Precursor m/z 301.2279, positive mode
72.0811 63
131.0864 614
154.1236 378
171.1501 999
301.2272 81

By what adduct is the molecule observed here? [M+H]+
So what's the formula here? C19H28N2O
Determine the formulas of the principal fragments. 171.1501 C9H19N2O+; 154.1236 C9H16NO+; 131.0864 C10H11+
Functional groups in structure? amide; secondary amine; benzene ring; pyrrolidine
Deduced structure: Cc1cccc2c1C(NCC(C)(C)C(=O)N1CCCC1)CC2
Which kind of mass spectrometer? Bruker timsTOF Pro 2
Which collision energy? 20 eV
CCS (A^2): 176.3
